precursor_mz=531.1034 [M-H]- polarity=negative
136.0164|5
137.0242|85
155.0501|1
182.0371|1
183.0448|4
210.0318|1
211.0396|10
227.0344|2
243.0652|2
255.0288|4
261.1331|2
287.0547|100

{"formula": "C27H20N2O10", "fragments": "287.0547 C15H11O6-; 211.0396 C13H7O3-; 183.0448 C12H7O2-; 137.0242 C7H5O3-; 136.0164 C7H4O3-", "class": "Benzenoids > Benzene and substituted derivatives > Diphenylethers", "smiles": "COc1ccc(C(=O)OC2C=COC=C3C=C4C(=O)N(C)C(=O)C(=O)N4C32)cc1Oc1cc(C=O)ccc1O", "name": "Dethiosecoemestrin", "main_family": "Trichocomaceae", "instrument": "Orbitrap ID-X", "collision_energy": "NCE 15/20/60 merged"}
